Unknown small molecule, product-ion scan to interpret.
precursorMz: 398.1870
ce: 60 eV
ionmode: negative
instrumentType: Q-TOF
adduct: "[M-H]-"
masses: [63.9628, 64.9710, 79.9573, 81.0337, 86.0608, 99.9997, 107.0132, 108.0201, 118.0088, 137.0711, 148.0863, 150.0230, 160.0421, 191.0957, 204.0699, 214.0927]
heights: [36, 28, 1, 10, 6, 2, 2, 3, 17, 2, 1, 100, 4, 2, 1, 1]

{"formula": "C17H29N5O4S", "name": "N-(1-tert-butyl-1H-pyrazol-4-yl)-3-(morpholine-4-sulfonyl)piperidine-1-carboxamide", "smiles": "CC(C)(C)n1cc(NC(=O)N2CCCC(S(=O)(=O)N3CCOCC3)C2)cn1"}
